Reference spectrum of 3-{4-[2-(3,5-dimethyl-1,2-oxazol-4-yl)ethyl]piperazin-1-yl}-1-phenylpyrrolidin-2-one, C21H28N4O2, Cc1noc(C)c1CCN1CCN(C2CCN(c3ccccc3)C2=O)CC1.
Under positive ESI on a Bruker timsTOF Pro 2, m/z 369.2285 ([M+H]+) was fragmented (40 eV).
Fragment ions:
30-100%: 82.0660, 106.0659, 124.0763, 236.1765 | 5-30%: 97.0768, 113.1081, 203.1183, 369.2297
CCS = 185.4
